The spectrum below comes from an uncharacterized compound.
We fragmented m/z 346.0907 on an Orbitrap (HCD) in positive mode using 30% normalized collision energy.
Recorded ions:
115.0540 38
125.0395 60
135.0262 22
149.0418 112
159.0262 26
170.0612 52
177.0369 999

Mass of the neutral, [M+H]+ basis: 346.0907 - 1.0073 = 345.0834 Da
Only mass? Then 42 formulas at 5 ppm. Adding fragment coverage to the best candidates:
C18H16FNO3S -0.2 ppm, 100%
C10H12FN7O6 +0.3 ppm, 100%
C8H14F3N7O3S +1.0 ppm, 100%
C11H16FN7OS2 -2.2 ppm, 100%
Fragments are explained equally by C18H16FNO3S and C10H12FN7O6; identified formula C18H16FNO3S (-0.2 ppm, RDBE 11).
How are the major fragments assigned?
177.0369 C10H9OS+, loss of C8H8FNO2
170.0612 C8H9FNO2+, loss of C10H8OS
149.0418 C9H9S+, loss of C9H8FNO3
125.0395 C7H6FO+, loss of C11H11NO2S
These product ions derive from O=C(COc1ccccc1F)NCCc1ccc(-c2ccoc2)s1, molecular formula C18H16FNO3S.
